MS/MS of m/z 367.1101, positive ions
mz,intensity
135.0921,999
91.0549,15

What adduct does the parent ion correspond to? [M+H]+
Computed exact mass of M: 366.1014
Formula: C17H20Cl2N4O
Annotate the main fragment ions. 135.0921 C8H11N2+
Which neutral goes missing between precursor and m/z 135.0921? C9H10Cl2N2O
Which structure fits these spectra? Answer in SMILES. c1ccc(Cl)c(NC(=O)CN(C)Cc2cc3n(n2)CCCC3)c1Cl
Which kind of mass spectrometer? Bruker timsTOF Pro 2
Energy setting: 40 eV
